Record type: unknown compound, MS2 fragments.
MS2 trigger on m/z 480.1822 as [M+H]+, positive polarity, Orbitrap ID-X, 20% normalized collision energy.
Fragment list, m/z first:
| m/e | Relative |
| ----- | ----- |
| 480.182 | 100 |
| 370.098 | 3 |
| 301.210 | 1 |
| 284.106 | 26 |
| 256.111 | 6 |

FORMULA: C22H30ClN5O3S
SMILES: CC(C)n1cnc(S(=O)(=O)N2CCC(C(=O)N3CCN(c4cccc(Cl)c4)CC3)CC2)c1
NAME: 1-(3-CHLOROPHENYL)-4-(1-{[1-(PROPAN-2-YL)-1H-IMIDAZOL-4-YL]SULFONYL}PIPERIDINE-4-CARBONYL)PIPERAZINE
